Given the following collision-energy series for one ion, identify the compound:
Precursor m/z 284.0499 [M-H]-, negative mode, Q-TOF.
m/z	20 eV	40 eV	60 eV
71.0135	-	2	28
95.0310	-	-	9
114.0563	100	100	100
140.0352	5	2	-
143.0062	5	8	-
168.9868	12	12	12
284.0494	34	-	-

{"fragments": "168.9868 C8H3ClFO-; 114.0563 C5H8NO2-; 71.0135 C3H3O2-", "formula": "C13H13ClFNO3", "smiles": "O=C(Cc1ccc(F)cc1Cl)NC1CC(C(=O)O)C1", "name": "(1s,3s)-3-[2-(2-chloro-4-fluorophenyl)acetamido]cyclobutane-1-carboxylic acid"}
